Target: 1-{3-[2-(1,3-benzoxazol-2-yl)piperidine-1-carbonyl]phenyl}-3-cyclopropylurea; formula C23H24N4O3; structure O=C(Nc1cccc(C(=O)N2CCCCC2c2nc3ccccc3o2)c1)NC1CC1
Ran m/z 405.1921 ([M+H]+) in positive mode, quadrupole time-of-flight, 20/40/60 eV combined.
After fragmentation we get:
146.0243(100) | 203.0823(98) | 405.1934(30) | 118.0294(16) | 90.0344(10) | 92.0499(8) | 120.0448(7) | 322.1558(7) | 286.1560(7)
Ion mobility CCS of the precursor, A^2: 198.2
